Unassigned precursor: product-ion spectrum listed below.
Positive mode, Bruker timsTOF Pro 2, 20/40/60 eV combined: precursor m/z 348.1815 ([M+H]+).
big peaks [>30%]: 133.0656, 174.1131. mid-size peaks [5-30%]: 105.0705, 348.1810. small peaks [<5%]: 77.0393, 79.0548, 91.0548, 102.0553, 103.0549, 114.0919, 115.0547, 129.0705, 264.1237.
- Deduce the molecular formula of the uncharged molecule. C19H25NO5
- Proper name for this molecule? 3-[2-(3,4-dihydro-1H-2-benzopyran-1-yl)-N-(oxan-4-yl)acetamido]propanoic acid
- Assigned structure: O=C(O)CCN(C(=O)CC1OCCc2ccccc21)C1CCOCC1
